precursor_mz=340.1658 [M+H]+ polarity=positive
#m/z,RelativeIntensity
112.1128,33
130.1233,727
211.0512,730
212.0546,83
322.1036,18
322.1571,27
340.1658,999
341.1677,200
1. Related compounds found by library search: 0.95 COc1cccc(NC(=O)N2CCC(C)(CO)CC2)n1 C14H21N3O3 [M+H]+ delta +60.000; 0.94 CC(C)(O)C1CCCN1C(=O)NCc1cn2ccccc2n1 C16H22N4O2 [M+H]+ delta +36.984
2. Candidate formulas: C19H21N3O3 (+0.7 ppm), C7H21F4N9S (+2.5 ppm), C17H26NO4P (-4.2 ppm); 46 CHNOPSFCl formulas within 10 ppm
3. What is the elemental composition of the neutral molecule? C19H21N3O3
4. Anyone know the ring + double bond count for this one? 11
5. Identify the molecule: {1-[3-(1-benzofuran-2-yl)-1H-pyrazole-4-carbonyl]azepan-3-yl}methanol
6. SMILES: O=C(c1c[nH]nc1-c1cc2ccccc2o1)N1CCCCC(CO)C1
7. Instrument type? Bruker timsTOF Pro 2
8. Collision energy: 20 eV
9. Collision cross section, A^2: 180.5
